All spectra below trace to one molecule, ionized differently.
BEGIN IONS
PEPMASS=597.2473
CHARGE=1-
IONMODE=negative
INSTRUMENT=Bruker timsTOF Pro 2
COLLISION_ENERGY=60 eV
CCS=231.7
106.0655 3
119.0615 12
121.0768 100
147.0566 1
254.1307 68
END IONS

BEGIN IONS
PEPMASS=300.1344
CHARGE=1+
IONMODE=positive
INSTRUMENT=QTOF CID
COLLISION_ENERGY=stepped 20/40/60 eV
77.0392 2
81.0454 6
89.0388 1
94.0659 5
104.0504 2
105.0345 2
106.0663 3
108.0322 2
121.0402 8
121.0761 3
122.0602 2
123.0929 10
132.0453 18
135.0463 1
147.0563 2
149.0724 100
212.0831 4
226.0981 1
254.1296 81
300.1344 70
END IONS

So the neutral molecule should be 299.1273 from 597.2473 as [2M-H]-; 299.1271 from 300.1344 as [M+H]+.
Formula: C16H17N3O3
Fragments: from the [M+H]+ precursor, 254.1296 C15H16N3O+; 149.0724 C8H9N2O+; 132.0453 C8H6NO+; 123.0929 C7H11N2+; 121.0402 C6H5N2O+
Name: 2-(3-{4H,5H,6H,7H-pyrazolo[1,5-a]pyridine-3-amido}phenyl)acetic acid
Smiles: O=C(O)Cc1cccc(NC(=O)c2cnn3c2CCCC3)c1
